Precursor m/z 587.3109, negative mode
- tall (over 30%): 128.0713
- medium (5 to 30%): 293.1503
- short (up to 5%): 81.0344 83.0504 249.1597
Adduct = [2M-H]-
Formula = C15H22N2O4
Fragments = 293.1503 C15H21N2O4-; 128.0713 C6H10NO2-
Smiles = CC1(C(=O)O)CCN(C(=O)Cc2c(CC)noc2CC)C1
Instrument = Bruker timsTOF Pro 2
Collision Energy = 60 eV
Ccs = 240.3
